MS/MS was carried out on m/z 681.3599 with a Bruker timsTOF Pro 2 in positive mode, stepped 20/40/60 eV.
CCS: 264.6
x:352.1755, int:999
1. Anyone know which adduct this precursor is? [2M+Na]+
2. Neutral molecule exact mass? 329.1852
3. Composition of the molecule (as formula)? C17H23N5O2
